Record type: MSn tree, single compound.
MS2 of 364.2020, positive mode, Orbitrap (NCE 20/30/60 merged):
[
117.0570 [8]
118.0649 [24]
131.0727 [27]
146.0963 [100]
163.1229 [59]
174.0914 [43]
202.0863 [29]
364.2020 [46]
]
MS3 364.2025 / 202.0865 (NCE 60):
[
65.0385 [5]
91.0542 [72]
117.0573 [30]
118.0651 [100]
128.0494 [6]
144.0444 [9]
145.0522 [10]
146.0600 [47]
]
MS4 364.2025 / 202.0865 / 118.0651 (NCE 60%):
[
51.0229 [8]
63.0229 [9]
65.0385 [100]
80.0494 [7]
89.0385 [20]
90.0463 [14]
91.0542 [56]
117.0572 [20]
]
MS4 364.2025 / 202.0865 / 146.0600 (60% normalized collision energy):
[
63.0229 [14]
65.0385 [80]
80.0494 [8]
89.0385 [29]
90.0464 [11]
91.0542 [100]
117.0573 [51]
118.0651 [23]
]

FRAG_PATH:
C22H26N3O2+, minus C10H14N2 gives C12H12NO2+, minus C4H4O2 gives C8H8N+
C22H26N3O2+, minus C10H14N2 gives C12H12NO2+, minus C3H4O gives C9H8NO+
Question: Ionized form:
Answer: [M+H]+
Question: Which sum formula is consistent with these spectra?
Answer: C22H25N3O2
Question: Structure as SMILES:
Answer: CCOc1cccc2[nH]cc(CC(=O)NCC3(c4ccccn4)CCC3)c12
